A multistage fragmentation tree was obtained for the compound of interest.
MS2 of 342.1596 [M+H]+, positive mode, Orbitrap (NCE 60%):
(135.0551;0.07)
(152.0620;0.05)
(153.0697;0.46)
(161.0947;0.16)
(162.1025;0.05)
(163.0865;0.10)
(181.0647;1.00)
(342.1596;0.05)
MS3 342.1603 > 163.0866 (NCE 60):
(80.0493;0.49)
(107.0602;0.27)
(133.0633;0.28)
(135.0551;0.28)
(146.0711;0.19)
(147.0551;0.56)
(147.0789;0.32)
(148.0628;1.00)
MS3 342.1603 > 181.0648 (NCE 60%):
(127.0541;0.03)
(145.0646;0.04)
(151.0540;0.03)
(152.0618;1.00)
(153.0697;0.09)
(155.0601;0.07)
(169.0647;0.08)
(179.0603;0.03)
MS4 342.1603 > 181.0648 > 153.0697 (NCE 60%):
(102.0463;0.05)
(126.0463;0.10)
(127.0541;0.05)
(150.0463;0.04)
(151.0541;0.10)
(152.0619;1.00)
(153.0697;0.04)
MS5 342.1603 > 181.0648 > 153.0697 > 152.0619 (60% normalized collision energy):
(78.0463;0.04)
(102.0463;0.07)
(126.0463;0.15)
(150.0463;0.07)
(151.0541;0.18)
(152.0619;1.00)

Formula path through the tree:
C22H20N3O+ -(C9H11N3)-> C13H9O+ -(CO)-> C12H9+ -(H)-> C12H8+
FORMULA: C22H19N3O
SMILES: CCn1cnc2cc(NC(=O)c3ccccc3-c3ccccc3)ccc21
